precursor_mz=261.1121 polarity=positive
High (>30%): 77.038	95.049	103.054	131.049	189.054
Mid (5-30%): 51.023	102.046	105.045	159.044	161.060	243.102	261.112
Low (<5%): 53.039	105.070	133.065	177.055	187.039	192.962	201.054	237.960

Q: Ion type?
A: [M+H]+
Q: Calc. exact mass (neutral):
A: 260.1049
Q: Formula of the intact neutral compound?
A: C15H16O4
Q: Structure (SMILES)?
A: COc1ccc2ccc(=O)oc2c1CC(=O)C(C)C
Q: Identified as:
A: Isomeranzin
Q: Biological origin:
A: Murraya paniculata, Triphasia trifolia and others
Q: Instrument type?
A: Orbitrap ID-X, MSn scans merged into one pseudo-MS2
Q: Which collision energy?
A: merged NCE 15/20/30/40/60
